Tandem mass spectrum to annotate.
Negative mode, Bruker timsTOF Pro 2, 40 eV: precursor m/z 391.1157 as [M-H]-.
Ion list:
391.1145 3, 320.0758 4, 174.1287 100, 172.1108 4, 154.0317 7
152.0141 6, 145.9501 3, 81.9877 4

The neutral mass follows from [M-H]- as 391.1157 + 1.0073 = 392.1230 Da.
Elemental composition C19H24N2O3S2 (+0.4 ppm, RDBE 9), picked from 160 formulas within 10 ppm.
Breaking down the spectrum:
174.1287 C12H16N-, loss of C7H7NO3S2
154.0317 C7H8NOS-, loss of C12H15NO2S
145.9501 C4H2O2S2-, loss of C15H21N2O
81.9877 C4H2S-, loss of C15H21N2O3S
In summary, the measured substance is CC(=O)NCc1ccc(S(=O)(=O)N2CCc3cc(C(C)(C)C)ccc32)s1, of composition C19H24N2O3S2.
